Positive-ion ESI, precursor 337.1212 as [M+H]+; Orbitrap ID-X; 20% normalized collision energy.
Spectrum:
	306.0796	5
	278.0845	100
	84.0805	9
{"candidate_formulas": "C13H24ClF3O2S (+0.5 ppm), C17H13FN6O (+1.3 ppm), C16H20N2O4S (-1.4 ppm), C16H23ClF2OS (+3.9 ppm), C8H19ClF2N6O4 (+4.4 ppm); 42 CHNOPSFCl formulas within 5 ppm", "formula": "C16H20N2O4S", "rdbe": "8", "smiles": "CNC(=O)C1(NC(=O)C2Cc3ccccc3S2(=O)=O)CCCC1"}
